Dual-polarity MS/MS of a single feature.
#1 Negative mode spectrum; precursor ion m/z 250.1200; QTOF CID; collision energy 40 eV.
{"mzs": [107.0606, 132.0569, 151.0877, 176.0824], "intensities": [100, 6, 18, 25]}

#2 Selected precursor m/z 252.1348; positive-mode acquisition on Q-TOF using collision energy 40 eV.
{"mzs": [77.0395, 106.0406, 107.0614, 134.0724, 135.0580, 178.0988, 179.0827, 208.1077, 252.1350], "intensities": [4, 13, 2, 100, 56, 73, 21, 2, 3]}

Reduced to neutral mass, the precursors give 251.1273 from 250.1200 as [M-H]-, 251.1275 from 252.1348 as [M+H]+.
Formula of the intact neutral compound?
C12H17N3O3
What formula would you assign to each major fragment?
from the [M-H]- precursor, 176.0824 C9H10N3O-; 151.0877 C8H11N2O-; 132.0569 C7H6N3-; 107.0606 C6H7N2-
Suggested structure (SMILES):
C1(C)OC(C)Cc2c(C(=O)NC3COC3)n[nH]c21
